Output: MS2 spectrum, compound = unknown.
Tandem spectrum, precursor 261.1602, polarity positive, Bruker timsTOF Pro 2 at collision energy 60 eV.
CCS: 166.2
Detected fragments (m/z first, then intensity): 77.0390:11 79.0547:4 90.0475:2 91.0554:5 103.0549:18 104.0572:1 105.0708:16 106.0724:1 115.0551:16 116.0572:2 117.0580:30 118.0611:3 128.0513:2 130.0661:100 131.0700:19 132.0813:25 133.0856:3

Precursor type [M+H]+; M(neutral) = 261.1602 - 1.0073 = 260.1529 Da.
Got 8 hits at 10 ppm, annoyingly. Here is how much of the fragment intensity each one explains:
C8H20N8S -0.9 ppm, 14%
C15H20N2O2 +1.7 ppm, 88%
C12H21FN2O3 -2.7 ppm, 2%
C8H17FN8O +7.6 ppm, 84%
With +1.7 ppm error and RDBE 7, C15H20N2O2 fits the fragments better than the alternatives.
Product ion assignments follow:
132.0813 C9H10N+, loss of C6H11NO2
130.0661 C9H8N+, loss of C6H13NO2
117.0580 C8H7N+, loss of C7H14NO2
115.0551 C9H7+, loss of C6H14N2O2
105.0708 C8H9+, loss of C7H12N2O2
103.0549 C8H7+, loss of C7H14N2O2
77.0390 C6H5+, loss of C9H16N2O2; phenyl
The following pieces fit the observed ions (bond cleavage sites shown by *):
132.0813 *C1Cc2ccccc2CN1
130.0661 *C1Cc2ccccc2CN1
117.0580 *Cc1ccccc1CN*
105.0708 *Cc1ccccc1C*
Result: N-(oxan-4-yl)-1,2,3,4-tetrahydroisoquinoline-3-carboxamide | C15H20N2O2 | O=C(NC1CCOCC1)C1Cc2ccccc2CN1
Isomeric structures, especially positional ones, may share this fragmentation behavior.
